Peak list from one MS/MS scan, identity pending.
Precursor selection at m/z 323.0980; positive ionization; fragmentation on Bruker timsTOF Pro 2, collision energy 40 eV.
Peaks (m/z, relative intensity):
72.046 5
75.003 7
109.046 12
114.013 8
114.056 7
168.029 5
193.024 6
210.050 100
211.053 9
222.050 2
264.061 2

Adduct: [M+H]+
Neutral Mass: 322.0900
Precursor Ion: C14H16FN4O2S+
Fragments: 210.050 C9H9FN3S+, 114.056 C5H8NO2+, 109.046 C7H6F+
Diagnostic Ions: 109.046 = fluorobenzyl
Formula: C14H15FN4O2S
Rdbe: 9
Groups: amide; benzene ring; aryl fluoride
Smiles: N(CCC(=O)Nc1nnc(Cc2ccccc2F)s1)C(C)=O
